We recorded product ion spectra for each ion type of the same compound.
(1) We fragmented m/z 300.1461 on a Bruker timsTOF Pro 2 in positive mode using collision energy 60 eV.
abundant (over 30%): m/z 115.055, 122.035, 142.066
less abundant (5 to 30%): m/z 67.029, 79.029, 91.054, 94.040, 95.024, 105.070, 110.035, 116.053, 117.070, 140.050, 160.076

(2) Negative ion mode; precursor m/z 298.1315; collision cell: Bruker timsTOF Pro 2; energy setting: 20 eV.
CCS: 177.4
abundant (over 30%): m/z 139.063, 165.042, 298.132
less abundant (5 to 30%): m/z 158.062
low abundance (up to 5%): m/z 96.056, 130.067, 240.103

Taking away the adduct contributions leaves 299.1388 from 300.1461 as [M+H]+, 299.1388 from 298.1315 as [M-H]-.
formula: C15H17N5O2
fragments: from the [M+H]+ precursor, 142.066 C10H8N+, 122.035 C5H4N3O+, 117.070 C9H9+, 115.055 C9H7+, 95.024 C4H3N2O+
smiles: NC(=O)Cn1cc(NC(=O)N2CCc3ccccc3C2)cn1
